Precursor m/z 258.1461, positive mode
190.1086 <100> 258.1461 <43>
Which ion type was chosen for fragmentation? [M+H]+. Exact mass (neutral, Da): 257.1389. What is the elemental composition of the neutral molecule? C12H15N7. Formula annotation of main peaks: 190.1086 C9H12N5+. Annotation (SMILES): Cc1nc(NCCn2cccn2)c2cnn(C)c2n1. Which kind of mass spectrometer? Orbitrap ID-X. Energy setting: NCE 20.
